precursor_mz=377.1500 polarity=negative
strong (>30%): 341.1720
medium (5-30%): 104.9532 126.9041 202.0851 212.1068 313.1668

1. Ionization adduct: [M+Cl]-
2. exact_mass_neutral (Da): 342.1804
3. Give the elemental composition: C17H22N6O2
4. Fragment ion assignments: 341.1720 C17H21N6O2-
5. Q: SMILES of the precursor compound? CN(C)C(=O)c1nnn(-c2ccc(NC(=O)CC3CCCC3)cc2)n1
6. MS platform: Orbitrap ID-X
7. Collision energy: merged NCE 15/20/60
